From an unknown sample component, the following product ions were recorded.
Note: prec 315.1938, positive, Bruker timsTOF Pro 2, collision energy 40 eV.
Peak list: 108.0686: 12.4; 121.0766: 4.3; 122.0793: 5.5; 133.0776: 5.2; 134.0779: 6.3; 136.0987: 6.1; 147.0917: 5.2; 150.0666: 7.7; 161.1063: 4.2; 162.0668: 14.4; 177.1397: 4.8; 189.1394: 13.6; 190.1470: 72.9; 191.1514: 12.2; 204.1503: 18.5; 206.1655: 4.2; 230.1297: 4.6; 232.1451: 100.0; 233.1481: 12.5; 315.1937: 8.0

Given [M+H]+, one obtains M = 315.1938 - 1.0073 = 314.1865 Da.
Even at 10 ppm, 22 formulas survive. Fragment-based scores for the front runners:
C13H23FN6O2 -0.4 ppm, 51%
C8H24ClFN10 +2.3 ppm, 52%
C16H22N6O +3.2 ppm, 83%
C10H24F2N6O3 -4.0 ppm, 52%
C11H22F4N6 +7.4 ppm, 74%
Assigned: C16H22N6O; ppm error +3.2; rings + double bonds 9.
The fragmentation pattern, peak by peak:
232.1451 C13H18N3O+, loss of C3H5N3
204.1503 C12H18N3+, loss of C4H5N3O
190.1470 C12H18N2+, loss of C4H5N4O
189.1394 C12H17N2+, loss of C4H6N4O
162.0668 C8H8N3O+, loss of C8H15N3
150.0666 C7H8N3O+, loss of C9H15N3
136.0987 C8H12N2+, loss of C8H11N4O
133.0776 C8H9N2+, loss of C8H14N4O
108.0686 C6H8N2+, loss of C10H15N4O
Portions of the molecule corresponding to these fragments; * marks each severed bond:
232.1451 *C(=O)NCc1ccnc(N2CCCCCC2)c1
204.1503 *NCc1ccnc(N2CCCCCC2)c1
190.1470 *Cc1ccnc(N2CCCCCC2)c1
189.1394 *Cc1ccnc(N2CCCCCC2)c1
The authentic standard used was N-{[2-(azepan-1-yl)pyridin-4-yl]methyl}-5-methyl-2H-1,2,3-triazole-4-carboxamide, C16H22N6O, SMILES Cc1n[nH]nc1C(=O)NCc1ccnc(N2CCCCCC2)c1.
